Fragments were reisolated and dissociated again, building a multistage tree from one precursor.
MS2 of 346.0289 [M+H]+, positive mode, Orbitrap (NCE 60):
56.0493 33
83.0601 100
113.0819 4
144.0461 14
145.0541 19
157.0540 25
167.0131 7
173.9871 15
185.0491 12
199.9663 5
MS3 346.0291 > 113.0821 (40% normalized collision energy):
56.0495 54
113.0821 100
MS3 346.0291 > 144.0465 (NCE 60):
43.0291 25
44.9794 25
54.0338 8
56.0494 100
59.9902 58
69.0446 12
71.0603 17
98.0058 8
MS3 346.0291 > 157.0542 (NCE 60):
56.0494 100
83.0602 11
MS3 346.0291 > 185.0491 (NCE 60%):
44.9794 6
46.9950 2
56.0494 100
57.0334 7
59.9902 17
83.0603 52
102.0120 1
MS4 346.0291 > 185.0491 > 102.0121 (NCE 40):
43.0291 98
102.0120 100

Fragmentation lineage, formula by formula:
C12H14Cl2N5OS+ -(C8H5Cl2NOS)-> C4H9N4+
C12H14Cl2N5OS+ -(C8H6Cl2NO)-> C4H8N4S+
C12H14Cl2N5OS+ -(C7H5Cl2NO)-> C5H9N4S+
C12H14Cl2N5OS+ -(C6H5Cl2N)-> C6H9N4OS+
FORMULA	C12H13Cl2N5OS
SMILES	CCc1nnc(SCC(=O)Nc2cc(Cl)cc(Cl)c2)n1N
